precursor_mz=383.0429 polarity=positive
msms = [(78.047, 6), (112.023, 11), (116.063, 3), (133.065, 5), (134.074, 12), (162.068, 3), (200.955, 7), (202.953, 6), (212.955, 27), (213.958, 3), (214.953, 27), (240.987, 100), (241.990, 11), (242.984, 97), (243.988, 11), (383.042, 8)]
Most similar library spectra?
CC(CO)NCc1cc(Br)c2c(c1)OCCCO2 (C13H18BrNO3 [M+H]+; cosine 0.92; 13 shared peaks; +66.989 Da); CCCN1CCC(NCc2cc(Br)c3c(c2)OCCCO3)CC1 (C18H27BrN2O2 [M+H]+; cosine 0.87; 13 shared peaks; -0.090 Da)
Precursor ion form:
[M+H]+
Q: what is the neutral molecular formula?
C16H19BrN2O2S
What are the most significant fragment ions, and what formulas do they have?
240.987 C10H10BrO2+; 212.955 C8H6BrO2+; 200.955 C7H6BrO2+; 134.074 C9H10O+; 112.023 C5H6NS+
Rings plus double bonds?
8
Canonical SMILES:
Cc1ncsc1CN(C)Cc1cc2c(cc1Br)OCCCO2
MS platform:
Bruker timsTOF Pro 2
Which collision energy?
20/40/60 eV combined
Collision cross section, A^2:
177.6
